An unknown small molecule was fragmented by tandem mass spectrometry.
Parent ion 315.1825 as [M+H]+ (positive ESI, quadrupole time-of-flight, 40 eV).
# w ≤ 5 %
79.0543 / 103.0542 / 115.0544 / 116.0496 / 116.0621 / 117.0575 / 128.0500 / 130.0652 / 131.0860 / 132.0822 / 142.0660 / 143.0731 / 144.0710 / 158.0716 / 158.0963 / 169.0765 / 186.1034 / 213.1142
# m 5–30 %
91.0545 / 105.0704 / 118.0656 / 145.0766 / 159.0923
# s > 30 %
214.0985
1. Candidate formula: C17H22N4O2
2. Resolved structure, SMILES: c1c(C)ccc(-n2nc(C)c(C(=O)N3CCOCC3C)n2)c1C
3. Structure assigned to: 4-[2-(2,4-dimethylphenyl)-5-methyl-2H-1,2,3-triazole-4-carbonyl]-3-methylmorpholine
